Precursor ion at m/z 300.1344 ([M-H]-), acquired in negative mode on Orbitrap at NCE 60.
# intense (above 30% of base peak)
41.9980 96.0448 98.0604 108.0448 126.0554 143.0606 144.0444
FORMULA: C16H19N3O3
SMILES: O=C(NCC(O)c1ccc(-n2cccn2)cc1)C1CCOC1
